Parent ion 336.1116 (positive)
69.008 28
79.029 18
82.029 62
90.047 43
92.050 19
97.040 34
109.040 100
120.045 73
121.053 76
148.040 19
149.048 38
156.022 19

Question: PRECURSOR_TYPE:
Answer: [M+H]+
Question: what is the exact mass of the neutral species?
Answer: 335.1037
Question: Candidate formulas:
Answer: C8H20Cl2FN7O2 (+1.1 ppm), C16H18ClN3O3 (+2.0 ppm), C12H19F2N5S2 (-2.0 ppm), C12H11F2N9O (-3.4 ppm), C17H21NO2S2 (+8.8 ppm); 73 CHNOPSFCl formulas within 10 ppm
Question: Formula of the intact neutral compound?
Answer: C16H18ClN3O3
Question: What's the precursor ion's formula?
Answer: C16H19ClN3O3+
Question: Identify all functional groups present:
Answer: amide, benzene ring, pyrimidine, aryl chloride
Question: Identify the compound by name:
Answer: N-[3-chloro-4-(2-methylpropoxy)phenyl]-2-(2-oxo-1,2-dihydropyrimidin-1-yl)acetamide
Question: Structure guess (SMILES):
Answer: CC(C)COc1ccc(NC(=O)Cn2cccnc2=O)cc1Cl
Question: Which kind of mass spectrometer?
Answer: Bruker timsTOF Pro 2
Question: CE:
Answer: 60 eV
Question: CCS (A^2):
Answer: 189.4
